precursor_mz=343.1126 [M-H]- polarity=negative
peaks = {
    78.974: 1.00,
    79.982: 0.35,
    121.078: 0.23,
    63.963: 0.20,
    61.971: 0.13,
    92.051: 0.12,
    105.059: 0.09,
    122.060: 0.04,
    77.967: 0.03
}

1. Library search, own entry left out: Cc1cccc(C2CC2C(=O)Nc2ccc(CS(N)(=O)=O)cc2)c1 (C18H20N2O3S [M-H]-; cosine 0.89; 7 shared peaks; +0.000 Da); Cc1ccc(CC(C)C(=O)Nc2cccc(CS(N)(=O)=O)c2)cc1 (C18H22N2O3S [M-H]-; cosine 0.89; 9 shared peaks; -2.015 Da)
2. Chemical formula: C18H20N2O3S
3. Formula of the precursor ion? C18H19N2O3S-
4. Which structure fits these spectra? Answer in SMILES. NS(=O)(=O)Cc1cccc(NC(=O)CC2CCc3ccccc32)c1
5. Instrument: Bruker timsTOF Pro 2
6. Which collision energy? 60 eV
7. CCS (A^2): 185.1
